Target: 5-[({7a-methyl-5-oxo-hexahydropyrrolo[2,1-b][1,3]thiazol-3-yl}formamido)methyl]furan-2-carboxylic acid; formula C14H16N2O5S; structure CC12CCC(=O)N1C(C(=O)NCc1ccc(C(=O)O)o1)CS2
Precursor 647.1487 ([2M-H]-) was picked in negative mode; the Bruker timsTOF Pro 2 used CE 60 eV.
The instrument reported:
**STRONG, >30%** 96.0456 [C5H6NO-]; 182.0281 [C8H8NO2S-]
**MEDIUM, 5-30%** 110.0611 [C6H8NO-]; 122.0614 [C7H8NO-]; 148.0402 [C8H6NO2-]; 156.0489 [C7H10NOS-]; 245.0936 [C13H13N2O3-]; 323.0710 [C14H15N2O5S-]
**WEAK, <5%** 120.0462 [C7H6NO-]; 165.0669 [C8H9N2O2-]; 199.0542 [C8H11N2O2S-]; 233.0937 [C12H13N2O3-]
